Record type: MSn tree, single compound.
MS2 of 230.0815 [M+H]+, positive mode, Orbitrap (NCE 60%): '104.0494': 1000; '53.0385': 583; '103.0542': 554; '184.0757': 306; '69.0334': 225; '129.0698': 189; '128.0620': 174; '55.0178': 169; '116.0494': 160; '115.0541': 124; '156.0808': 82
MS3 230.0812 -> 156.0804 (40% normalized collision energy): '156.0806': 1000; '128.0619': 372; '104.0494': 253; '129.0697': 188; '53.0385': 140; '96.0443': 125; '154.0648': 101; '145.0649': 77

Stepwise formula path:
C13H12NO3+ -(C2H2O3)-> C11H10N+
FORMULA: C13H11NO3
SMILES: O=C(O)c1nc(-c2ccccc2)oc1C1CC1
NAME: 5-CYCLOPROPYL-2-PHENYL-1,3-OXAZOLE-4-CARBOXYLIC ACID
